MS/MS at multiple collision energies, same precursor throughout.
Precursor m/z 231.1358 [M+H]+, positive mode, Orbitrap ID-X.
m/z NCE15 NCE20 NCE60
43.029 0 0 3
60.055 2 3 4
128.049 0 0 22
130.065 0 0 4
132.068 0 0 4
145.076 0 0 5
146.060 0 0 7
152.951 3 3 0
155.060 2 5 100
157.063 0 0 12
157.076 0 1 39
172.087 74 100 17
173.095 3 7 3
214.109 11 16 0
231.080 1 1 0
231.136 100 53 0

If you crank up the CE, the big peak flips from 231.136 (C11H15N6+) to 155.060 (C10H7N2+).
Q: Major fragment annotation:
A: 214.109 C11H12N5+; 172.087 C10H10N3+; 157.076 C10H9N2+; 157.063 C9H7N3+; 155.060 C10H7N2+; 128.049 C9H6N+
Q: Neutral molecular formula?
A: C11H14N6
Q: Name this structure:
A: Sardomozide
Q: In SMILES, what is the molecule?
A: N=C(N)c1cccc2c1CCC2=NN=C(N)N
